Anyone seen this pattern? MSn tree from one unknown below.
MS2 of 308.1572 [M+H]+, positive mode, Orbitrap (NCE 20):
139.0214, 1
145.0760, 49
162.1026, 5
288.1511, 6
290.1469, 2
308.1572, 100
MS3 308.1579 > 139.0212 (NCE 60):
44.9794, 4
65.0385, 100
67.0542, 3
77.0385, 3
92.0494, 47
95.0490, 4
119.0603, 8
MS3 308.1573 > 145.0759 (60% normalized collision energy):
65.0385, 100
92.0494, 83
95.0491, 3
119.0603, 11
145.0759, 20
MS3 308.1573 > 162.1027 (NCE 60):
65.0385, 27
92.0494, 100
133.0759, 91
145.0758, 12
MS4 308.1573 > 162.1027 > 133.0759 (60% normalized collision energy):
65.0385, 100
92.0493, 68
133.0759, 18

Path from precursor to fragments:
C16H20F2N3O+ -(C7H11F2NO)-> C9H9N2+
C16H20F2N3O+ -(C7H8F2O)-> C9H12N3+ -(CH3N)-> C8H9N2+
Formula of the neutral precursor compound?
C16H19F2N3O
Resolved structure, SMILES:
O=C(NCCc1nc2ccccc2[nH]1)C1CCCC(F)(F)C1
